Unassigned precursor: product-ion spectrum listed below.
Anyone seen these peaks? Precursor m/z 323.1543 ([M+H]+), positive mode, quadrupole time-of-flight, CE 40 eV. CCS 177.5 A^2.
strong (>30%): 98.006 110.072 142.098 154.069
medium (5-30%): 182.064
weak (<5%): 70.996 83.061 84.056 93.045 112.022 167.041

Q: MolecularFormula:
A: C15H22N4O2S
Q: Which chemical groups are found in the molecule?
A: amide, methoxy, pyrazole, thiazole
Q: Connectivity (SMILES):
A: COCCn1ccc(NC(=O)Cc2csc(C(C)(C)C)n2)n1
